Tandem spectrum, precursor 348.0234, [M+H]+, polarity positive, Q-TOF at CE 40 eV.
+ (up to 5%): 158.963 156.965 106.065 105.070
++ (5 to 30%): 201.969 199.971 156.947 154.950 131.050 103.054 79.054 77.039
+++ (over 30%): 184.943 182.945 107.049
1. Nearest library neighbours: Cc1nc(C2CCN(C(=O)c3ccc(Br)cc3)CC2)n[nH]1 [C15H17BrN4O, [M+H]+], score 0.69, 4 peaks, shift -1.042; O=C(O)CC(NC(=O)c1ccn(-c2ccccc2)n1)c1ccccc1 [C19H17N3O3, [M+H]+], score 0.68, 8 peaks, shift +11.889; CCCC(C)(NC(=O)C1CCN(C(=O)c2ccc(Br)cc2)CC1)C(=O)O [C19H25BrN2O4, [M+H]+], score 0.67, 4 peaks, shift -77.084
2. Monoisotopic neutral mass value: 347.0157
3. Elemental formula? C16H14BrNO3
4. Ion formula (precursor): C16H15BrNO3+
5. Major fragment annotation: 199.971 C7H7BrNO+; 182.945 C7H4BrO+; 107.049 C7H7O+
6. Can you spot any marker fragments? 77.039 = phenyl
7. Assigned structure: O=C(NC(CC(=O)O)c1ccccc1)c1ccccc1Br
